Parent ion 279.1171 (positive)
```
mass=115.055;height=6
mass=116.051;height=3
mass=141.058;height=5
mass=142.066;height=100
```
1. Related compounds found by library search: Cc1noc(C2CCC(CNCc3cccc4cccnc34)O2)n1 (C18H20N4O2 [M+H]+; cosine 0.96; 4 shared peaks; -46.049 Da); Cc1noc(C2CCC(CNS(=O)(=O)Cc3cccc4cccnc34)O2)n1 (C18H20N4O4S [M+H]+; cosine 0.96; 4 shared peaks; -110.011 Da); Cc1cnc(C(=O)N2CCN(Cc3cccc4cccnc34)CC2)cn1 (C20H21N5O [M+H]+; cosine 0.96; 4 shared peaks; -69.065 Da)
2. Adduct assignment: [M+H]+
3. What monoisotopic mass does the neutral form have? 278.1089
4. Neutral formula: C14H18N2O2S
5. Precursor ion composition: C14H19N2O2S+
6. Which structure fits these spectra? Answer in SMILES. CCCS(=O)(=O)N(C)Cc1cccc2cccnc12
7. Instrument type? Bruker timsTOF Pro 2
8. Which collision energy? 40 eV
9. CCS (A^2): 157.2
